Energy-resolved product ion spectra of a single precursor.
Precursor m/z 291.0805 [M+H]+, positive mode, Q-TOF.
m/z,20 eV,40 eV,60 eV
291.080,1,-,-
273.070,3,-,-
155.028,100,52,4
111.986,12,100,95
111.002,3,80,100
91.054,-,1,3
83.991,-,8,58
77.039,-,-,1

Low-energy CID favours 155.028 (C6H7N2OS+), whereas high-energy CID favours 111.002 (C4H3N2S+).
1. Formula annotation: C14H14N2O3S
2. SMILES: O=C(c1cscn1)N1CCOc2ccccc2C1CO
